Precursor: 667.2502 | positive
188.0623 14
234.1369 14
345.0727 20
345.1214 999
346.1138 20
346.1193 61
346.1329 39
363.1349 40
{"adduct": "[2M+Na]+", "formula": "C19H18N2O3", "instrument": "Bruker timsTOF Pro 2", "collision_energy": "20/40/60 eV combined", "ccs": "255.4"}
